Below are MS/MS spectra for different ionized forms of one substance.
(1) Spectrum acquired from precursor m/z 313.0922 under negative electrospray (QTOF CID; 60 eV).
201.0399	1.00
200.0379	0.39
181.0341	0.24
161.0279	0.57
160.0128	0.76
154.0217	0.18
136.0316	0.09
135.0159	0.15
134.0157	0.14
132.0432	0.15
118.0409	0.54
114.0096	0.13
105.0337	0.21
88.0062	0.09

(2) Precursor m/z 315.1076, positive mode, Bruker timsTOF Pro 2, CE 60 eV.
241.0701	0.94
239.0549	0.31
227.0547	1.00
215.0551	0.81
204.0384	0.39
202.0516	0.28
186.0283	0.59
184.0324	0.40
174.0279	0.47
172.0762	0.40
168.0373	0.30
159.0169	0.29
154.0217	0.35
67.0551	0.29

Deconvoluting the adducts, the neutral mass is 314.0995 from 313.0922 as [M-H]-; 314.1003 from 315.1076 as [M+H]+.
Question: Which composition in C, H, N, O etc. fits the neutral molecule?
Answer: C13H13F3N4O2
Question: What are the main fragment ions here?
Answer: from the [M+H]+ precursor, 241.0701 C10H8F3N4+; 239.0549 C10H6F3N4+; 227.0547 C9H6F3N4+; 215.0551 C8H6F3N4+; 186.0283 C7H3F3N3+
Question: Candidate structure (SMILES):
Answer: O=C(O)C1CCCN(c2nccn3nc(C(F)(F)F)cc23)C1
